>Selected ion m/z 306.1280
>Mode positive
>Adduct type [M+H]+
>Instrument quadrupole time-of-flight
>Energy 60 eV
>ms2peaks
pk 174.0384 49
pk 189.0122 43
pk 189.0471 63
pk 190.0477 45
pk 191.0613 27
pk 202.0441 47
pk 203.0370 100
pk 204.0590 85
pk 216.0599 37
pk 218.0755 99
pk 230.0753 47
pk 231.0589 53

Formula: C15H19N3O2S
In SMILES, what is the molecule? OCC1CC(O)CN1c1ncnc2sc3c(c12)CCCC3
